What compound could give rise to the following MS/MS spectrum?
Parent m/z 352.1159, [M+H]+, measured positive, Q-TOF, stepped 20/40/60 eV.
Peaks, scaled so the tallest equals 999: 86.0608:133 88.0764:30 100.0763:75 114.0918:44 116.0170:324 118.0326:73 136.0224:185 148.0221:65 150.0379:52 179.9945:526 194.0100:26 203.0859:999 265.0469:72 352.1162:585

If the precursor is [M+H]+, then M = 352.1159 - 1.0073 = 351.1086 Da.
Tolerance 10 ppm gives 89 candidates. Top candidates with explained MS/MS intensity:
C11H16F3N7OS -0.8 ppm, 76%
C21H18FNOS -2.0 ppm, 76%
C10H20F3N3O5S +3.0 ppm, 86%
C16H21N3O2S2 +3.1 ppm, 97%
Most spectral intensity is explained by C16H21N3O2S2; it sits at +3.1 ppm with RDBE 8.
Annotated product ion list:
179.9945 C8H6NS2+, loss of C8H16N2O2
136.0224 C7H6NS+, loss of C9H16N2O2S
116.0170 C4H6NOS+, loss of C12H16N2OS
100.0763 C5H10NO+, loss of C11H12N2OS2; methylene-morpholinium
86.0608 C4H8NO+, loss of C12H14N2OS2
Possible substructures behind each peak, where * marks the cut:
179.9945 *SCc1nc2ccccc2s1
136.0224 *c1nc2ccccc2s1
100.0763 *CN1CCOCC1
86.0608 *N1CCOCC1
The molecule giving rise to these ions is s1c(CSCC(=O)NCCN2CCOCC2)nc2ccccc12 (C16H21N3O2S2).
